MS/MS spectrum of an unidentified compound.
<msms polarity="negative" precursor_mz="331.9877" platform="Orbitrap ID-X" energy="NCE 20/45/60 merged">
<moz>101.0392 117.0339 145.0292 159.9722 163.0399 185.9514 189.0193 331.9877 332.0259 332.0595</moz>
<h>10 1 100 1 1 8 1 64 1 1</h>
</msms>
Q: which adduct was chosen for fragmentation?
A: [M-H]-
Q: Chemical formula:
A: C16H9Cl2NO3
Q: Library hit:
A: N-(3,5-dichlorophenyl)-4-oxo-4H-chromene-2-carboxamide
Q: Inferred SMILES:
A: O=C(Nc1cc(Cl)cc(Cl)c1)c1cc(=O)c2ccccc2o1
